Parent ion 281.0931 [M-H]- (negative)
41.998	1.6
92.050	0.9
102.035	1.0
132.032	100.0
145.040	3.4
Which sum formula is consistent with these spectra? C16H14N2O3. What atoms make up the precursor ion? C16H13N2O3-. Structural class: Organoheterocyclic compounds > Benzopyrazoles > Indazoles. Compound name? bendazac. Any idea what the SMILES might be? O=C(O)COc1nn(Cc2ccccc2)c2ccccc12. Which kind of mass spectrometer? Orbitrap ID-X. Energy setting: 60% (normalized).
